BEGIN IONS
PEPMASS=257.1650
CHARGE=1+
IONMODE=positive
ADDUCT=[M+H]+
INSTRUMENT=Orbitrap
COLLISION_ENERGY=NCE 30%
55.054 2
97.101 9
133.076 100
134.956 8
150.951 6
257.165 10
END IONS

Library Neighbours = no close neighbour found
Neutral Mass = 256.1576
Candidate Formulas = C8H22ClFN6 (-0.5 ppm), C16H20N2O (+0.6 ppm), C6H18F2N8O (+2.2 ppm); 4 CHNOPSFCl formulas within 5 ppm
Formula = C16H20N2O
Fragments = 133.076 C8H9N2+; 97.101 C7H13+
Smiles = O=C(CC1CCCCC1)Nc1cccc2[nH]ccc12
